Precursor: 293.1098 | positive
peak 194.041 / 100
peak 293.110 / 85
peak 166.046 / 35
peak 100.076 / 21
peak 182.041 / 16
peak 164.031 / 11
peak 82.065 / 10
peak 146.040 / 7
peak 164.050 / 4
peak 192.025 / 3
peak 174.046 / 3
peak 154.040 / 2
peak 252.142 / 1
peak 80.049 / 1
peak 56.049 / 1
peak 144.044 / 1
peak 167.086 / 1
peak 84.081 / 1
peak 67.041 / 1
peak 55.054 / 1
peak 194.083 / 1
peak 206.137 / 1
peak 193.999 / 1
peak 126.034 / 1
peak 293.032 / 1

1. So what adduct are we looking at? [M+H]+
2. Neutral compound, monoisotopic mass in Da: 292.1023
3. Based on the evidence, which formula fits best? C15H14F2N2O2
4. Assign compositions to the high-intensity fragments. 194.041 C10H6F2NO+, 192.025 C10H4F2NO+, 166.046 C9H6F2N+, 164.031 C9H4F2N+, 146.040 C9H5FN+, 100.076 C5H10NO+, 82.065 C5H8N+
5. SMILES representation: O=C(c1cnc2c(F)ccc(F)c2c1)N1CCCC(O)C1
6. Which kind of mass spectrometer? Orbitrap ID-X
7. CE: merged NCE 20/45/60
